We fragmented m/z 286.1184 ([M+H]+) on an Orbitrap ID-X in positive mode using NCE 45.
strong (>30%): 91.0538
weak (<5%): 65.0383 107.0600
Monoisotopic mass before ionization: 285.1113. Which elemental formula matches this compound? C15H15N3O3. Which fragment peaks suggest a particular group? 91.0538 = benzyl/tropylium. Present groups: carboxylic acid, amide, benzene ring. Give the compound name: 3-[N-benzyl-1-(pyridazin-4-yl)formamido]propanoic acid. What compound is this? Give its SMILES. O=C(O)CCN(Cc1ccccc1)C(=O)c1ccnnc1.
